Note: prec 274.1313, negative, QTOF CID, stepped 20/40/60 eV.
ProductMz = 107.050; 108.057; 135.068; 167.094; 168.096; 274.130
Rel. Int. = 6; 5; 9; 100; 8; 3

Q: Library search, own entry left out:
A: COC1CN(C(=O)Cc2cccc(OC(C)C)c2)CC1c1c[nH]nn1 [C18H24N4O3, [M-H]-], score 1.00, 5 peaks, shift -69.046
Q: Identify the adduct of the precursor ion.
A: [M-H]-
Q: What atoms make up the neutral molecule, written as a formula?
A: C13H17N5O2
Q: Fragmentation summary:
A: 167.094 C7H11N4O-, 135.068 C6H7N4-, 108.057 C5H6N3-
Q: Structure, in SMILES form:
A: COC1CN(C(=O)c2cc[nH]c2C)CC1c1c[nH]nn1
